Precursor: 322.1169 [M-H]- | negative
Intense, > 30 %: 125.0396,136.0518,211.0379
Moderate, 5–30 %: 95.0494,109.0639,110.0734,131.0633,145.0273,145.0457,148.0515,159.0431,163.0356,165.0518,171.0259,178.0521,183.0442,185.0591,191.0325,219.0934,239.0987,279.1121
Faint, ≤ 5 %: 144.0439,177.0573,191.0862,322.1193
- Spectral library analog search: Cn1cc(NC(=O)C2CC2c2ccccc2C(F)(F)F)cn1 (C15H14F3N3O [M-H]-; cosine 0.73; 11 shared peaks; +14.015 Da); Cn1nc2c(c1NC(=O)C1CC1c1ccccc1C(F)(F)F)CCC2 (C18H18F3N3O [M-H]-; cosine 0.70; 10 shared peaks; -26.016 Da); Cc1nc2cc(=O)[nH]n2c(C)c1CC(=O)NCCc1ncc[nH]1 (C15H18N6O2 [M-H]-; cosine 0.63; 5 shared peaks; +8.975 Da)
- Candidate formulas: C16H16F3N3O (-1.1 ppm), C9H21F3N3O4P (+6.2 ppm), C14H18FN5OS (+7.9 ppm); 42 CHNOPSFCl formulas within 10 ppm
- Based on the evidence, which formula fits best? C16H16F3N3O
- Which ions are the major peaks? 211.0379 C11H6F3O-, 183.0442 C10H6F3-, 171.0259 C11H4FO-, 165.0518 C10H7F2-, 145.0457 C10H6F-, 145.0273 C7H4F3-, 136.0518 C6H6N3O-, 125.0396 C10H5-
- How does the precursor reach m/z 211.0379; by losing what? C5H9N3
- Propose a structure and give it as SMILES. C(=O)(Nc1c(C)n[nH]c1C)C1CC1c1ccccc1C(F)(F)F
- MS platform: Bruker timsTOF Pro 2
- Collision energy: 40 eV
- CCS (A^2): 169.7
